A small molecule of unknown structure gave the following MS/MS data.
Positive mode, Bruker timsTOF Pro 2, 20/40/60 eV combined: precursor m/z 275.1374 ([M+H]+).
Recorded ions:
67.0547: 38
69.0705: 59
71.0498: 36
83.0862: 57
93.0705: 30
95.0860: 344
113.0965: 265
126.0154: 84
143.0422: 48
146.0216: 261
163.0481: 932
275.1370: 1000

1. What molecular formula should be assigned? C13H17F3N2O
2. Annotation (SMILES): CC(Nc1ccc(C(F)(F)F)cn1)C1CCOCC1
